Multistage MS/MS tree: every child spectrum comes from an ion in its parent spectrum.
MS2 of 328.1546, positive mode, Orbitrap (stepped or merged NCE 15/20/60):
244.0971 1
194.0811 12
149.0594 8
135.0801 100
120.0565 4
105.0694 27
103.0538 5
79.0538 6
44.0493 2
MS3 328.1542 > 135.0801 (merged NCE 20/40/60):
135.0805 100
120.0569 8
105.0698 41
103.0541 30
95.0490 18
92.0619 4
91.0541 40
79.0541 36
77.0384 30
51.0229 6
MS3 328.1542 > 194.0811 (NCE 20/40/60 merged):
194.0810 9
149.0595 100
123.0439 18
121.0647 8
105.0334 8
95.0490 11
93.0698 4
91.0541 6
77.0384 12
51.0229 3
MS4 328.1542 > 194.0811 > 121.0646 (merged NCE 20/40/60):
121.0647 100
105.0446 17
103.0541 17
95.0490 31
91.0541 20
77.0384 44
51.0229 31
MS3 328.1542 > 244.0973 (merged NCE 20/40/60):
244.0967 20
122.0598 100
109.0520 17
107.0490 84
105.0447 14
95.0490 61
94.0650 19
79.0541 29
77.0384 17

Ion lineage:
C19H22NO4+ -(C10H11NO3)-> C9H11O+
C19H22NO4+ -(C9H10O)-> C10H12NO3+ -(C2H3NO2)-> C8H9O+
Which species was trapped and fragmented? [M+H]+
Which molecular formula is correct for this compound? C19H21NO4
Structure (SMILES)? COc1ccc(C(C)NC(=O)Cc2ccc3c(c2)OCCO3)cc1
